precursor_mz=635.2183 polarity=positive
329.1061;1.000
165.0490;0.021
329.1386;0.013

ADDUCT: [2M+Na]+
FORMULA: C14H18N4O2S
INSTRUMENT: Bruker timsTOF Pro 2
COLLISION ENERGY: 20 eV
CCS: 233.2
